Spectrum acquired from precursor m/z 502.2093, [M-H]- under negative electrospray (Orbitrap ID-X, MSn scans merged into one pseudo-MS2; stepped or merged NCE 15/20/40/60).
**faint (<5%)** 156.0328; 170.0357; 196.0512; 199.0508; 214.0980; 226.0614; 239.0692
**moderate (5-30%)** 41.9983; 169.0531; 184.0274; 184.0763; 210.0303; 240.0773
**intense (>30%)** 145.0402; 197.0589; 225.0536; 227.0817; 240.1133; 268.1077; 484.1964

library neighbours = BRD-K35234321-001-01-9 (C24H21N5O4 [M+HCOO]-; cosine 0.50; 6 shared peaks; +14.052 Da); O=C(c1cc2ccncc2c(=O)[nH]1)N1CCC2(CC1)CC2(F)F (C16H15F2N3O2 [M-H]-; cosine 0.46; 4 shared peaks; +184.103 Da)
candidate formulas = C19H30F5N5O5 (-0.3 ppm), C27H29N5O5 (-0.6 ppm), C21H35Cl2N7O3 (-2.5 ppm), C22H37F4NO3S2 (+2.9 ppm), C17H35F5N3O6P (-3.6 ppm); 121 CHNOPSFCl formulas within 5 ppm
formula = C27H29N5O5
precursor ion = C27H28N5O5-
fragments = 240.1133 C14H14N3O-; 227.0817 C13H11N2O2-; 197.0589 C11H7N3O-; 184.0763 C12H10NO-; 145.0402 C8H5N2O-
diagnostic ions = 41.9983 = cyanate
class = Organoheterocyclic compounds > Diazanaphthalenes > Benzodiazines
smiles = CC(C)C1(O)NC(=O)C(CC2(O)c3ccccc3N3C(=O)C(C)(C)NC32)n2c1nc1ccccc1c2=O
name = Scequinadoline I
reported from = Pseudallescheria boydii
